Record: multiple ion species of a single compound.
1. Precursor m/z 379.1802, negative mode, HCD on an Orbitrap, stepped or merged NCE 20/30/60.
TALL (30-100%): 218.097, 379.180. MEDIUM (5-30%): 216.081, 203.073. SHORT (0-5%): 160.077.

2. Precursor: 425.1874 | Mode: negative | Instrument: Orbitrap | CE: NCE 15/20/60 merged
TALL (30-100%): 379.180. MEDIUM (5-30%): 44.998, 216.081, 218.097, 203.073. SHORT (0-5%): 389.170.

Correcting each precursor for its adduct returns 380.1875 from 379.1802 as [M-H]-, 380.1892 from 425.1874 as [M+HCOO]-.
FORMULA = C26H24N2O
FRAGMENTS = from the [M+HCOO]- precursor, 379.180 C26H23N2O-, 218.097 C16H12N-, 216.081 C16H10N-, 203.073 C15H9N-
SMILES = CCC(NC(=O)c1c(C)c(-c2ccccc2)nc2ccccc12)c1ccccc1
